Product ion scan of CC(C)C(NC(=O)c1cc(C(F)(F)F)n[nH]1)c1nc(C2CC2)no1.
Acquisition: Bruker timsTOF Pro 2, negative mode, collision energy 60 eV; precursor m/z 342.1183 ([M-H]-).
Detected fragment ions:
strong (>30%): 135.0177 [C4H2F3N2-] 160.0127 [C5HF3N3-]
medium (5-30%): 65.0138 [C3HN2-] 68.9942 [CF3-] 87.0045 112.0002
weak (<5%): 136.0498 [C6H6N3O-] 146.0420
CCS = 195.8
